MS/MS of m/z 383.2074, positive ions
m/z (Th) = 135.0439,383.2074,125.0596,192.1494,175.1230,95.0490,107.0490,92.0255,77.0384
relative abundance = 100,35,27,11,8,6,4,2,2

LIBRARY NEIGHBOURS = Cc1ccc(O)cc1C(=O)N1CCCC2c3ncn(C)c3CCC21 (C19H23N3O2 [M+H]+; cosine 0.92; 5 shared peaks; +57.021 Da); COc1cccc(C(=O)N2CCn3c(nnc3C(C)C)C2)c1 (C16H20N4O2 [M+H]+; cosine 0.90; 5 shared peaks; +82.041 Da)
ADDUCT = [M+H]+
FORMULA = C21H26N4O3
SMILES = n1ccc(N2CCC(CNC(=O)CNC(=O)c3cccc(OC)c3)CC2)cc1
INSTRUMENT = Orbitrap ID-X
COLLISION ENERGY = stepped or merged NCE 20/45/60
